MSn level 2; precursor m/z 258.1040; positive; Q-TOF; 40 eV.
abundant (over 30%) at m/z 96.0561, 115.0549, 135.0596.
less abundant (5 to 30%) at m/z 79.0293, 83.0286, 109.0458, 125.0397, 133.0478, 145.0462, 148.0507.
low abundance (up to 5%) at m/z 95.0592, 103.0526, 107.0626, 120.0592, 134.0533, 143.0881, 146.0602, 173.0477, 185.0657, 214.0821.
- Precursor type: [M+H]+
- What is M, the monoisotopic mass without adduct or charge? 257.0964
- Calculated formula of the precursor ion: C14H13FN3O+
- Give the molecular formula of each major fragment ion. 148.0507 C7H6N3O+, 145.0462 C10H6F+, 135.0596 C9H8F+, 134.0533 C9H7F+, 109.0458 C7H6F+, 96.0561 C4H6N3+, 79.0293 C4H3N2+
- How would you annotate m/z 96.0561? C4H6N3+
- Anyone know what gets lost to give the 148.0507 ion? C7H7F
- Key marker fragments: 109.0458 = fluorobenzyl
- So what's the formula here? C14H12FN3O
- What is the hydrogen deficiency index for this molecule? 10
- Substructures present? amide; benzene ring; aryl fluoride
- Deduced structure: O=C(Nc1cnccn1)C1CC1c1cccc(F)c1
